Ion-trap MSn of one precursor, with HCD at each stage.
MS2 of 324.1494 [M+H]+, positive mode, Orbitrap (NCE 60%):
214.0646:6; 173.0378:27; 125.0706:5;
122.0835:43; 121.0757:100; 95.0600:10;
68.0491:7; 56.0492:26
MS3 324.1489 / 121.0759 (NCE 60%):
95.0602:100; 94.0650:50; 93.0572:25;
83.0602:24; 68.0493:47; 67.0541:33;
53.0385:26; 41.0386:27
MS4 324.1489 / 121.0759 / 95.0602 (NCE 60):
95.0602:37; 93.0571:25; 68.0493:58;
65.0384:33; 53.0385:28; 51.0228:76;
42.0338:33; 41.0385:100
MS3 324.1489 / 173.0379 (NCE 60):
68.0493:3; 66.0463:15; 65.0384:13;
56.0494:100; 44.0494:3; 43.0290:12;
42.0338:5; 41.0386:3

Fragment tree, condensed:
C14H22N5O2S+, minus C7H13N3O2S gives C7H9N2+, minus C2H2 gives C5H7N2+
C14H22N5O2S+, minus C8H13N3 gives C6H9N2O2S+
Which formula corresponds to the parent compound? C14H21N5O2S. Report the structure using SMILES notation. S(=O)(=O)(c1c(C)nn(C)c1C)N1CC(Cn2cc(C)cn2)C1.
